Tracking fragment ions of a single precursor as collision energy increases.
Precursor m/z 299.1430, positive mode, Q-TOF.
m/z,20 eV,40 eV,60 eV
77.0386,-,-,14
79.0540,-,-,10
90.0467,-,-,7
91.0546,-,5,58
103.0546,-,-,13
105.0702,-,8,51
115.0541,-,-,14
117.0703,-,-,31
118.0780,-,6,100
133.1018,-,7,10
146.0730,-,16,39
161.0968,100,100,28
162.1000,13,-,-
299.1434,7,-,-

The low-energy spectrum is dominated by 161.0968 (C11H13O+), the high-energy spectrum by 118.0780 (C9H10+).
Adduct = [M+H]+
Fragments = 161.0968 C11H13O+; 146.0730 C10H10O+; 118.0780 C9H10+; 117.0703 C9H9+; 115.0541 C9H7+; 79.0540 C6H7+; 77.0386 C6H5+
Formula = C14H22N2O3S
Smiles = CC(C)(C)c1ccc(C(=O)NCCNS(C)(=O)=O)cc1
